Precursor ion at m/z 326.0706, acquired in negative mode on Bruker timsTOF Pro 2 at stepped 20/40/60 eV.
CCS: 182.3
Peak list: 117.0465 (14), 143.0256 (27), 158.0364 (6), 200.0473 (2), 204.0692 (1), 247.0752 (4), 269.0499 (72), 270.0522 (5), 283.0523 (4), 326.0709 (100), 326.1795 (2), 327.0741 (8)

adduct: [M-H]-
neutral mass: 327.0775
precursor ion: C17H13ClN3O2-
fragments: 158.0364 C8H4N3O-; 143.0256 C8H3N2O-; 117.0465 C7H5N2-
formula: C17H14ClN3O2
rdbe: 12
groups: amide; benzene ring; aryl chloride
smiles: Cc1nnc(-c2ccc(NC(=O)c3cccc(Cl)c3C)cc2)o1
